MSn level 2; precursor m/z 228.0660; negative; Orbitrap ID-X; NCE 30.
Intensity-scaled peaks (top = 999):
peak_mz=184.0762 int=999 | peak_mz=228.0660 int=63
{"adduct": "[M-H]-", "neutral_mass": "229.0739", "formula": "C13H11NO3", "precursor_ion": "C13H10NO3-", "smiles": "Cc1[nH]c(=O)c(C(=O)O)cc1-c1ccccc1"}
